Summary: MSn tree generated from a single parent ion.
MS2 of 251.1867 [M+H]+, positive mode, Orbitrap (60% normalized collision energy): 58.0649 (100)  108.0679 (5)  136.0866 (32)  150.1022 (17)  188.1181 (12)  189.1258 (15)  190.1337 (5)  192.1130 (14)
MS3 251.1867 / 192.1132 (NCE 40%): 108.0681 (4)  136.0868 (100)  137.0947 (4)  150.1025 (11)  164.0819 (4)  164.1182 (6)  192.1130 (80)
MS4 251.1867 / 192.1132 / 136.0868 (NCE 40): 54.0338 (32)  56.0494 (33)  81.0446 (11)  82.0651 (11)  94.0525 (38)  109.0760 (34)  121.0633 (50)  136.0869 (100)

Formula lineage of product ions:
C13H23N4O+, minus C3H9N gives C10H14N3O+, minus C3H4O gives C7H10N3+
Formula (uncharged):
C13H22N4O
Best-matching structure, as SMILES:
CCc1cc(N2CCC(O)(CN(C)C)C2)ncn1
